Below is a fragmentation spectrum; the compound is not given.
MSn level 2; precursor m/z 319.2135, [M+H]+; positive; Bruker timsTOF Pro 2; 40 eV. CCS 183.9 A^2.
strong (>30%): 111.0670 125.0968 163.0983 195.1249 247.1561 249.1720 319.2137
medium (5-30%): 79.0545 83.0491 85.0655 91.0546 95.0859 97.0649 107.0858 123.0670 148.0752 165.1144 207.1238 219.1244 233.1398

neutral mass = 318.2056
precursor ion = C17H27N4O2+
fragments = 249.1720 C13H21N4O+, 247.1561 C13H19N4O+, 195.1249 C9H15N4O+, 165.1144 C8H13N4+, 163.0983 C8H11N4+, 125.0968 C8H13O+, 111.0670 C4H7N4+, 97.0649 C6H9O+
formula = C17H26N4O2
rdbe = 7
groups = aniline nitrogen; pyrimidine
smiles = CC1(C)C(Nc2nccc(NC3CCCOC3)n2)C2CCOC21
